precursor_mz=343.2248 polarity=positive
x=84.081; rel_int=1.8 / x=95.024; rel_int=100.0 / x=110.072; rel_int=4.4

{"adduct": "[M+H]+", "formula": "C18H26N6O", "rdbe": "9", "smiles": "Cc1ccc(NC2CCN(C(=O)c3cnn(C(C)(C)C)c3)CC2)nn1", "name": "N-[1-(1-tert-butyl-1H-pyrazole-4-carbonyl)piperidin-4-yl]-6-methylpyridazin-3-amine", "instrument": "Bruker timsTOF Pro 2", "collision_energy": "60 eV", "ccs": "188.0"}
